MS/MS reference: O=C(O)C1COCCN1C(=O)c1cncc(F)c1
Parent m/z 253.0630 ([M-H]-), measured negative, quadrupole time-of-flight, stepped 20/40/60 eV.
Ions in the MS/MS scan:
140.015 [999]; 96.025 [832] [C5H3FN-];
96.029 [257]; 253.064 [78] [C11H10FN2O4-];
69.014 [39]; 76.019 [32] [C5H2N-];
209.075 [28] [C10H10FN2O2-]
Collision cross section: 153.1
